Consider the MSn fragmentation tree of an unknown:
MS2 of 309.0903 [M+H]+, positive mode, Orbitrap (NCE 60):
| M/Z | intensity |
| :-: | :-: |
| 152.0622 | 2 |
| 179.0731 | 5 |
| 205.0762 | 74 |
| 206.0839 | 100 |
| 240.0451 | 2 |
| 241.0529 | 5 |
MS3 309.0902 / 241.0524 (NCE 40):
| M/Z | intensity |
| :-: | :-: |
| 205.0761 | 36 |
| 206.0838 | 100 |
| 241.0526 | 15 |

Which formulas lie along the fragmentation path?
C17H14ClN4+, minus C3H4N2 gives C14H10ClN2+
formula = C17H13ClN4
smiles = [nH]1cnc2ccc(C(c3cccc(Cl)c3)n3ccnc3)cc12
name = Liarozole
